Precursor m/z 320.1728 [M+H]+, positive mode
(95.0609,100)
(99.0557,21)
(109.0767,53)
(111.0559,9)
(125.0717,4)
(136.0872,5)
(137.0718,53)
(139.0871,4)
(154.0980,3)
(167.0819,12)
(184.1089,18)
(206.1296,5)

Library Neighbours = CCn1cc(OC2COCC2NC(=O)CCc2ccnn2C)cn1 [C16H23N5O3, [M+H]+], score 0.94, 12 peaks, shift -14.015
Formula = C15H21N5O3
Groups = amide, pyrazole
Smiles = C(CC(=O)NC1COCC1Oc1cnn(C)c1)c1ccnn1C
Instrument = Bruker timsTOF Pro 2
Collision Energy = 40 eV
Ccs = 167.0
